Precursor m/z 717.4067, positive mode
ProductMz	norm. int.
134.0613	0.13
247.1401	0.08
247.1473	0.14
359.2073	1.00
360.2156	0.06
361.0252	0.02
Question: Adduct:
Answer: [2M+H]+
Question: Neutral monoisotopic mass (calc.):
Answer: 358.2005
Question: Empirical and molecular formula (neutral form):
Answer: C19H26N4O3
Question: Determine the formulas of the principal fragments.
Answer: 359.2073 C19H27N4O3+; 134.0613 C8H8NO+
Question: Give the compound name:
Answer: N-[(oxan-4-yl)[3-(propan-2-yl)-1,2,4-oxadiazol-5-yl]methyl]-3-(pyridin-4-yl)propanamide
Question: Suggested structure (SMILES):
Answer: CC(C)c1noc(C(NC(=O)CCc2ccncc2)C2CCOCC2)n1
Question: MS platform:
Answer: Bruker timsTOF Pro 2
Question: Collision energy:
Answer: 60 eV
Question: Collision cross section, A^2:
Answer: 272.8
